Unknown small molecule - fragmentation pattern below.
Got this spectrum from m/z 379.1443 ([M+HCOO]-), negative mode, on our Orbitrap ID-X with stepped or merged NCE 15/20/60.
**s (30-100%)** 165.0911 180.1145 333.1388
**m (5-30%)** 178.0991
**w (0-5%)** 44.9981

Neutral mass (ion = [M+HCOO]-): 379.1443 - 44.9982 = 334.1461 Da.
26 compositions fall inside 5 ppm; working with C16H22N4O2S (-0.7 ppm; RDBE 8).
The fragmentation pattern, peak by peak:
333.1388 C16H21N4O2S-, loss of formic acid from the adduct (CH2O2)
180.1145 C9H14N3O-, loss of C8H9NO3S
178.0991 C9H12N3O-, loss of C8H11NO3S
Cleaved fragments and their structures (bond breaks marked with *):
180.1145 *Nc1cc(C2CCCOC2)nn1C
178.0991 *Nc1cc(C2CCCOC2)nn1C
We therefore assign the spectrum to CC(NC(=O)Nc1cc(C2CCCOC2)nn1C)c1cccs1, a compound of formula C16H22N4O2S.
